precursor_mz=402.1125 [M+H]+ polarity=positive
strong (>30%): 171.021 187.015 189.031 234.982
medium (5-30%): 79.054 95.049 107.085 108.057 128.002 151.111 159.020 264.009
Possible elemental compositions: C18H24ClNO5S (-2.9 ppm), C15H23F3NO4PS (+3.7 ppm), C14H20ClN7O3S (+3.8 ppm); 84 CHNOPSFCl formulas within 5 ppm. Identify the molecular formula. C18H24ClNO5S. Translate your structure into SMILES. COc1cc(Cl)c(S(=O)(=O)N2CC3(CCOCC3)C2C2CC2)cc1OC. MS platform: Orbitrap ID-X. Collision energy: stepped or merged NCE 20/30/60.
